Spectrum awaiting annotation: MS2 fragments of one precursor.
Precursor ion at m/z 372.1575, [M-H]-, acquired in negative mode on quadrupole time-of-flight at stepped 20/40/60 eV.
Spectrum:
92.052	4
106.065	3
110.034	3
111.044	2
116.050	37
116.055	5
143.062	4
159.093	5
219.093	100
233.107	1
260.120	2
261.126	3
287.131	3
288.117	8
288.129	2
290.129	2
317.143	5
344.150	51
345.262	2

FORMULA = C20H19N7O
SMILES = CN(Cc1cn(-c2ccccc2)nc1-c1ccccc1)C(=O)Cn1cnnn1
NAME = N-[(1,3-diphenyl-1H-pyrazol-4-yl)methyl]-N-methyl-2-(1H-1,2,3,4-tetrazol-1-yl)acetamide
